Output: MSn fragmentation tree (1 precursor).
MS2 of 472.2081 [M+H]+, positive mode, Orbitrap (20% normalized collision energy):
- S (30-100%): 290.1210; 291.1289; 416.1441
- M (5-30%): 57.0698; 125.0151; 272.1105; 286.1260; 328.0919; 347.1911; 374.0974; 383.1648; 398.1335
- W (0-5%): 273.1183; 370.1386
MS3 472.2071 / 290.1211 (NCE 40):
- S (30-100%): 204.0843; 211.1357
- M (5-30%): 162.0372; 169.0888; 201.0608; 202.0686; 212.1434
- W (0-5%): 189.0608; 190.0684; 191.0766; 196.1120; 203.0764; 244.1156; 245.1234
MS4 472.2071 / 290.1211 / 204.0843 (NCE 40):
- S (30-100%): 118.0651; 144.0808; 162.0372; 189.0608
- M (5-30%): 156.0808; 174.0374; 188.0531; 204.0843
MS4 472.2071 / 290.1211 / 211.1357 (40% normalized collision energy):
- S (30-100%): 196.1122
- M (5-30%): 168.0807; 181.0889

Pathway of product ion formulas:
C27H35ClNO2S+, minus C11H15Cl gives C16H20NO2S+, minus CH3O2S gives C15H17N+
Molecular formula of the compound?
C27H34ClNO2S
Q: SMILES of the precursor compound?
O=C(O)C(C)(C)Cc1c(SC(C)(C)C)c2cc(C(C)C)ccc2n1Cc1ccc(Cl)cc1
